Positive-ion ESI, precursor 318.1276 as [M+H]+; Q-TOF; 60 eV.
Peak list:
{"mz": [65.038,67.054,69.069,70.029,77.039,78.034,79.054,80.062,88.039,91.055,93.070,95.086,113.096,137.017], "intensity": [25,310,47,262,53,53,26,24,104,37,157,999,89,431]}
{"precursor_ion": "C16H20N3O2S+", "fragments": "137.017 C6H5N2S+, 113.096 C7H13O+, 95.086 C7H11+, 93.070 C7H9+, 88.039 C3H6NO2+, 78.034 C5H4N+, 70.029 C3H4NO+, 67.054 C5H7+", "formula": "C16H19N3O2S", "rdbe": "9", "smiles": "O=C(c1nc2cnccc2s1)N1CCOC2(CCCCC2)C1"}
